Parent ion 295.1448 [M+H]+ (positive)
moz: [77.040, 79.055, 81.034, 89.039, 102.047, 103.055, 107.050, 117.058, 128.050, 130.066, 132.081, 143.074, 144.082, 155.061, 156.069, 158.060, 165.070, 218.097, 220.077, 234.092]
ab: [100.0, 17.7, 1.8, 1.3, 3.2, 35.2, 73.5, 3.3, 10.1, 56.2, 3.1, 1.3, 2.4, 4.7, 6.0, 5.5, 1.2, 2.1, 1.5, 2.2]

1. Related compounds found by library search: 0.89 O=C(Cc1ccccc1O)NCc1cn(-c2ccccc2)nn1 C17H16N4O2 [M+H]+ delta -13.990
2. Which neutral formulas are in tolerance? C9H20FN6O2P (+2.0 ppm), C18H18N2O2 (+2.4 ppm), C10H22N4O4S (+4.6 ppm), C12H20F2N2O4 (-5.4 ppm), C10H23ClN6S (-6.2 ppm); 25 CHNOPSFCl formulas within 10 ppm
3. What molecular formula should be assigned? C18H18N2O2
4. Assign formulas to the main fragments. 158.060 C10H8NO+; 156.069 C10H8N2+; 130.066 C9H8N+; 128.050 C9H6N+; 107.050 C7H7O+; 103.055 C8H7+; 79.055 C6H7+; 77.040 C6H5+
5. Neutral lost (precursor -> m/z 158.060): C8H11NO
6. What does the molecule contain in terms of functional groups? amide; phenol; benzene ring; indole
7. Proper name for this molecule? N-[(3-hydroxyphenyl)methyl]-N,1-dimethyl-1H-indole-4-carboxamide
8. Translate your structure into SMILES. CN(Cc1cccc(O)c1)C(=O)c1cccc2c1ccn2C
9. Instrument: Bruker timsTOF Pro 2
10. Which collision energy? 60 eV
11. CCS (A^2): 170.3
